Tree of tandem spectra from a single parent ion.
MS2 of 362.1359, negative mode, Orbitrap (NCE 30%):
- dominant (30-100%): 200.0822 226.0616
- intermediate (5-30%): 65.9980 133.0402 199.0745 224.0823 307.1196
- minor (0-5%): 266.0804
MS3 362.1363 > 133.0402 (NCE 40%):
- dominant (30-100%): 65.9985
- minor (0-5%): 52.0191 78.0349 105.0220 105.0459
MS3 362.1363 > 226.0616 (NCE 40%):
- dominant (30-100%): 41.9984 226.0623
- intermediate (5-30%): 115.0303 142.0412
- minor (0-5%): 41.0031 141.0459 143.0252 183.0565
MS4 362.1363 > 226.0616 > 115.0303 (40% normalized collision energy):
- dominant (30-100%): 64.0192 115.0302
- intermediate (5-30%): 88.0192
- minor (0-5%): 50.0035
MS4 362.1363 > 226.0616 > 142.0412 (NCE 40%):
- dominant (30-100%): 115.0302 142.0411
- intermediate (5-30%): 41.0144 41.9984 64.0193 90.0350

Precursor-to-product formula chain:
C18H16N7O2- -(C6H8N4)-> C12H8N3O2-
{"adduct": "[M-H]-", "formula": "C18H17N7O2", "smiles": "Cc1cc(=O)[nH]c(-c2cccc(NC(=O)c3cn(CCCC#N)nn3)c2)n1"}
